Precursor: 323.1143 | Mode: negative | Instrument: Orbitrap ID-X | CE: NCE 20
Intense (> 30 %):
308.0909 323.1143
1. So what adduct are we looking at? [M-H]-
2. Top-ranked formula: C17H16N4O3
3. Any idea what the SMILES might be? COc1ccc(O)c(C(=O)NCc2ccc(-n3ccnc3)nc2)c1
